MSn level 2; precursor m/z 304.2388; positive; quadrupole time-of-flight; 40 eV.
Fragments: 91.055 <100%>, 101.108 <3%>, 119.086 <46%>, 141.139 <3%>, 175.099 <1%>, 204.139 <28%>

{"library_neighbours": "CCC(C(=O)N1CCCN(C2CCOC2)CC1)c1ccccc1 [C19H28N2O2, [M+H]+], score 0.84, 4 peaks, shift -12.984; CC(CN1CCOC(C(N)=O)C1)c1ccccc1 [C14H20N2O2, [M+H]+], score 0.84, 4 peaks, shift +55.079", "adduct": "[M+H]+", "formula": "C18H29N3O", "fragments": "204.139 C13H18NO+, 119.086 C9H11+, 101.108 C5H13N2+, 91.055 C7H7+", "smiles": "CCC(C(=O)NCC(C)N1CCN(C)CC1)c1ccccc1"}
